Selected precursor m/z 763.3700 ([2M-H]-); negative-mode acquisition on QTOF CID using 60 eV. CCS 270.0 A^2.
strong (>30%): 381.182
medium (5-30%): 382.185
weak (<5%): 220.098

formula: C22H26N2O4
fragments: 381.182 C22H25N2O4-
name: 3-(4-{3-[(morpholin-4-yl)methyl]benzoyl}morpholin-2-yl)phenol
smiles: c1ccc(C2CN(C(=O)c3cccc(CN4CCOCC4)c3)CCO2)cc1O
